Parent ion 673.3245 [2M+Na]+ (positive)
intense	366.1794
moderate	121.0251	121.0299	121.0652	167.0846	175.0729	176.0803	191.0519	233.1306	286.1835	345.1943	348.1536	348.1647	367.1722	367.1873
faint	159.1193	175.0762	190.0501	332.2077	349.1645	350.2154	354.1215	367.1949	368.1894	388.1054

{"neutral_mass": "325.1678", "formula": "C20H23NO3", "smiles": "O=C(CC(c1ccccc1)c1ccccc1)N1CC(O)CC1CO", "instrument": "Bruker timsTOF Pro 2", "collision_energy": "60 eV", "ccs": "263.9"}
